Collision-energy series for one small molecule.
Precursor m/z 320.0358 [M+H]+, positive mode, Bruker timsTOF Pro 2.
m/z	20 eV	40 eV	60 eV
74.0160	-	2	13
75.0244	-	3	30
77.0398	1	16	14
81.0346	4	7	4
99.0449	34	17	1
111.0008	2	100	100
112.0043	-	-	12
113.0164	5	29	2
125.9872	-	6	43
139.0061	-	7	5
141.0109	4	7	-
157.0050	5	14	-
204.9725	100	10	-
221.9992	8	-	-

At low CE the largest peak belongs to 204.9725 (C7H6ClO3S+); by high CE, 111.0008 (C6H4Cl+) is largest.
Fragments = 204.9725 C7H6ClO3S+, 113.0164 C6H6Cl+, 111.0008 C6H4Cl+, 99.0449 C5H7O2+, 77.0398 C6H5+, 75.0244 C6H3+, 74.0160 C6H2+
Formula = C12H14ClNO5S
Smiles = COc1ccc(Cl)cc1S(=O)(=O)NC1CC(C(=O)O)C1
Name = 3-(5-chloro-2-methoxybenzenesulfonamido)cyclobutane-1-carboxylic acid
